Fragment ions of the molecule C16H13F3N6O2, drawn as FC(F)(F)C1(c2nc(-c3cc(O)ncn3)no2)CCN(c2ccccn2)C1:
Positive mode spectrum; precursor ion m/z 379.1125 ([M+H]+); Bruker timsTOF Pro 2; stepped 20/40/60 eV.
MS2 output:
78.034:35[C5H4N+] 89.020:47[C4H3F2+] 109.026:69[C4H4F3+] 119.061:21 122.035:49 137.022:156 175.067:75[C10H8FN2+] 193.058:28[C10H7F2N2+] 195.074:141 215.080:250[C10H10F3N2+] 243.075:172 273.060:51[C10H8F3N4O2+] 379.113:999[C16H14F3N6O2+]
Collision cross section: 177.6
